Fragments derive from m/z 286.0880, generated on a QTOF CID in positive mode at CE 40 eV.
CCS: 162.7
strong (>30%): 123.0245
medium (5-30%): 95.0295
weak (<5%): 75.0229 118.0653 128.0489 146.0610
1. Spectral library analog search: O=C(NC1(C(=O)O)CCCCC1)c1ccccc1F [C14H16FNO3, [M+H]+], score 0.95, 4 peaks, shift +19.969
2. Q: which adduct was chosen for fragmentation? [M+H]+
3. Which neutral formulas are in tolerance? C16H12FNO3 (+2.1 ppm), C12H11N7S (+3.7 ppm), C19H11NO2 (+6.1 ppm); 35 CHNOPSFCl formulas within 10 ppm
4. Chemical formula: C16H12FNO3
5. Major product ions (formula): 123.0245 C7H4FO+, 95.0295 C6H4F+
6. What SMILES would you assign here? O=C(O)c1ccc2c(c1)CCN2C(=O)c1ccccc1F
